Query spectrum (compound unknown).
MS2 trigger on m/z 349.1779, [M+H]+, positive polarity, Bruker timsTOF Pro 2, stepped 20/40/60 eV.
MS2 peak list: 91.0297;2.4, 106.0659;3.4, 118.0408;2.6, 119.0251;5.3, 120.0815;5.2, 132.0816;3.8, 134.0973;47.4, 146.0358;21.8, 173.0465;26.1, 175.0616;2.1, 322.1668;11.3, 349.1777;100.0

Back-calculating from [M+H]+, 349.1779 - 1.0073 yields a neutral mass of 348.1706 Da.
Formula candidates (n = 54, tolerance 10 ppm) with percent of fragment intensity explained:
C11H22ClFN10 +1.4 ppm, 98%
C19H20N6O +2.2 ppm, 100%
C14H20F4N6 +5.9 ppm, 96%
Given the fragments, C19H20N6O is the most plausible formula (+2.2 ppm; RDBE 13).
Proposed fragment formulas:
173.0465 C8H5N4O+, loss of C11H16N2
134.0973 C9H12N+, loss of C10H9N5O
132.0816 C9H10N+, loss of C10H11N5O
120.0815 C8H10N+, loss of C11H11N5O
119.0251 C6H3N2O+, loss of C13H18N4
106.0659 C7H8N+, loss of C12H13N5O
Give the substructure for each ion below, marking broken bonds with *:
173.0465 *C(=O)c1ccc(-n2cncn2)nc1
106.0659 *C(*)c1ccc(C)nc1
All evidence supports C19H20N6O with the connectivity Cc1ccc(C2CCN(C(=O)c3ccc(-n4cncn4)nc3)CC2)cn1.
